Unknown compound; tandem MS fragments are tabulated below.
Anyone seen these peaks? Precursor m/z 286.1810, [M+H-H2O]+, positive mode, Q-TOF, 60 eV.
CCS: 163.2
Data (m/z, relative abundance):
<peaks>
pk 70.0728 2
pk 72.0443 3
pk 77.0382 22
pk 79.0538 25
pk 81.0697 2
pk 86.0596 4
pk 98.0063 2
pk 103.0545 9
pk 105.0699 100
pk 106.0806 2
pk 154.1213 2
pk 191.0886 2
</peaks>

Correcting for [M+H-H2O]+, the parent compound comes out at 286.1810 + 17.0033 = 303.1843 Da.
My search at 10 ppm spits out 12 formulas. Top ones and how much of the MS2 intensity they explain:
C11H25N7OS +0.5 ppm, 98%
C18H25NO3 +2.8 ppm, 96%
C12H26N5O2P +6.2 ppm, 96%
C11H22FN7O2 +7.9 ppm, 97%
Coverage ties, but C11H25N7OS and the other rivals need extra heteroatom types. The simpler C18H25NO3 is right (+2.8 ppm; RDBE 7).
Fragment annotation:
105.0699 C8H9+, loss of C10H15NO2
103.0545 C8H7+, loss of C10H17NO2
86.0596 C4H8NO+, loss of C14H16O
79.0538 C6H7+, loss of C12H17NO2
77.0382 C6H5+, loss of C12H19NO2; phenyl
Product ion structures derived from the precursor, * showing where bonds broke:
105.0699 *Cc1ccccc1C
103.0545 *Cc1ccccc1C
86.0596 *C1COCCN1*
79.0538 *c1ccccc1*
Assigned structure Cc1ccccc1CC(=O)N1CCOCC1C1CCCC1O; molecular formula C18H25NO3.
